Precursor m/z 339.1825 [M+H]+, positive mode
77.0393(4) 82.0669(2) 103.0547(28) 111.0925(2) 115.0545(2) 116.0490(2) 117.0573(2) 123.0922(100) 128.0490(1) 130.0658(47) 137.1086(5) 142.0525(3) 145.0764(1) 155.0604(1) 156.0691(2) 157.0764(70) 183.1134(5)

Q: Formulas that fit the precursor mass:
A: C19H22N4O2 (+2.8 ppm), C11H23F5N4O2 (+3.3 ppm), C13H24F2N4O4 (-4.0 ppm), C24H22N2 (-9.1 ppm); 37 CHNOPSFCl formulas within 10 ppm
Q: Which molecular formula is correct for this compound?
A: C19H22N4O2
Q: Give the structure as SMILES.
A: Cc1nn(C)c(C)c1CCC(=O)OCc1ccc(-c2c[nH]cn2)cc1
Q: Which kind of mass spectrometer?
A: Bruker timsTOF Pro 2
Q: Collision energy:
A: 60 eV
Q: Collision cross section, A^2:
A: 169.8
